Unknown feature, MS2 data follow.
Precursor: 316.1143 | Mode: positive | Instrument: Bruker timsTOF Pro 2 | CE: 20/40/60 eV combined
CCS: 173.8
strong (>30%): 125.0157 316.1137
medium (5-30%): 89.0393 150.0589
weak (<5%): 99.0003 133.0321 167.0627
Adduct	[M+H]+
Formula	C15H22ClNO2S
Smiles	CCC(CNC1CCCS(=O)(=O)C1)c1ccc(Cl)cc1
